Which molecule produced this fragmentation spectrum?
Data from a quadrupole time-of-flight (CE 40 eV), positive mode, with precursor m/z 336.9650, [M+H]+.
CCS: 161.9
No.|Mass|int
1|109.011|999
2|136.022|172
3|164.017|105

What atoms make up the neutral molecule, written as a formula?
C13H9BrN2O2S
Structure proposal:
O=c1ccc(Br)cn1Cc1coc(-c2cccs2)n1
